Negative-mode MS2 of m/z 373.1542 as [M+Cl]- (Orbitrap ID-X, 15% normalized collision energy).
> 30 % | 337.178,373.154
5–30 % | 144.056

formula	C18H22N6O
fragments	337.178 C18H21N6O-; 144.056 C8H6N3-
neutral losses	ClH (hydrogen chloride) to 337.178
smiles	CC(C)c1cc(C(=O)NCCn2cc(-c3ccccc3)nn2)n(C)n1
